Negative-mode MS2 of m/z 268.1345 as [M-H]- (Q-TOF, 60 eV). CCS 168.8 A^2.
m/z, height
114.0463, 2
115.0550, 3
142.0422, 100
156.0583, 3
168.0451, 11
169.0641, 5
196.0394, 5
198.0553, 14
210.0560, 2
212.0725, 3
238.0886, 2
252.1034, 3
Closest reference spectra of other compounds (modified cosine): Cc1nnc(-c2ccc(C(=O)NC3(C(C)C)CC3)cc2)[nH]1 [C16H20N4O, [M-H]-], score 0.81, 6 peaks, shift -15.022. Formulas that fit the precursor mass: C9H21ClFN5O (-0.3 ppm), C17H19NO2 (+0.7 ppm), C15H18F3N (+9.8 ppm); 19 CHNOPSFCl formulas within 10 ppm. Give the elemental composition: C17H19NO2. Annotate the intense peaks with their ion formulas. 198.0553 C12H8NO2-; 196.0394 C12H6NO2-; 168.0451 C11H6NO-; 142.0422 C10H6O-; 115.0550 C9H7-. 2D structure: CC1CCN(C(=O)c2cccc3cc(O)ccc23)C1C.
